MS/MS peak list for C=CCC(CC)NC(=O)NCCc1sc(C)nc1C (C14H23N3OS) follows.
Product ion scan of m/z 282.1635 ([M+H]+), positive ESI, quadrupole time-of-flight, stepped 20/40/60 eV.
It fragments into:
strong (>30%): 127.0456 [C6H9NS+] 140.0535 [C7H10NS+] 157.0800 [C7H13N2S+] 183.0593 [C8H11N2OS+]
medium (5-30%): 99.0268 126.0377 [C6H8NS+] 282.1642 [C14H24N3OS+]
weak (<5%): 65.0398 [C5H5+] 70.9959 82.0660 [C5H8N+] 97.0110 [C5H5S+] 116.0534
